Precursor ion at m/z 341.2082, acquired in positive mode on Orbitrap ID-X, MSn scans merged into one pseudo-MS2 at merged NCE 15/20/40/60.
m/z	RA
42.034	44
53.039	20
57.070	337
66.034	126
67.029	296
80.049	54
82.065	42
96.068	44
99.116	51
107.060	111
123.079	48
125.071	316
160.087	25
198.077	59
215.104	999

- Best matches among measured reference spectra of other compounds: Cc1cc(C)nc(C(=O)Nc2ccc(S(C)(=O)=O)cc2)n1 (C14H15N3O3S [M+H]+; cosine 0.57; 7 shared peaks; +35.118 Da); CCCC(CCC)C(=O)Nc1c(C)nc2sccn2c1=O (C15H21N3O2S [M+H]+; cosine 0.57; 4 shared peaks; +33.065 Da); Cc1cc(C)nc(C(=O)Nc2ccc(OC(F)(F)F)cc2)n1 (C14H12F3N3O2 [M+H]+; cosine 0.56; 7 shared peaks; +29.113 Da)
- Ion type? [M+H]+
- Candidate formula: C18H24N6O
- Formula, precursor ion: C18H25N6O+
- Fragment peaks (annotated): 215.104 C10H11N6+, 198.077 C10H8N5+, 107.060 C6H7N2+, 80.049 C5H6N+, 57.070 C4H9+
- Diagnostic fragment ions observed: 57.070 = butyl cation
- Contained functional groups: amide, nitrile, pyrazole, pyrimidine
- Report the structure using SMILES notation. CCCC(CCC)C(=O)Nc1c(C#N)cnn1-c1nc(C)cc(C)n1
